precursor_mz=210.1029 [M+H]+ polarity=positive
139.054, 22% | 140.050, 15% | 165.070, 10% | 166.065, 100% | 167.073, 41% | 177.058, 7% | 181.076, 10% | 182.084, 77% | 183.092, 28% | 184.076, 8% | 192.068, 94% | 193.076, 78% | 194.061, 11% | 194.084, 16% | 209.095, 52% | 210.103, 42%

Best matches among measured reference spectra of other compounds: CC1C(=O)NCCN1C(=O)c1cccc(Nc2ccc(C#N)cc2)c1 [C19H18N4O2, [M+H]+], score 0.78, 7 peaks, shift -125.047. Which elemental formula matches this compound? C13H11N3. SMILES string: Nc1ccc2cc3ccc(N)cc3nc2c1. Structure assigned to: Proflavine. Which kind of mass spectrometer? Orbitrap ID-X. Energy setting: 75% (normalized).
